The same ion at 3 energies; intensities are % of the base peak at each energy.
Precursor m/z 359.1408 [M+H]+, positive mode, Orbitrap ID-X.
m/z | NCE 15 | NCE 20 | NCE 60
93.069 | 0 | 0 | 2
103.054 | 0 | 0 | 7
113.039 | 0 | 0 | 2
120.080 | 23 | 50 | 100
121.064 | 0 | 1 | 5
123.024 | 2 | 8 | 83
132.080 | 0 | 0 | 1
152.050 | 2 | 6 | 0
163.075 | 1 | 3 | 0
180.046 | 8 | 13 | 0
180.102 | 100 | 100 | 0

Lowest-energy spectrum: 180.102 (C10H14NO2+) on top. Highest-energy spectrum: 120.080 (C8H10N+) on top.
Question: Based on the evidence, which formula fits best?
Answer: C19H19FN2O4
Question: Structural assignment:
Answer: COC(=O)C(Cc1ccccc1)NC(=O)CNC(=O)c1ccc(F)cc1
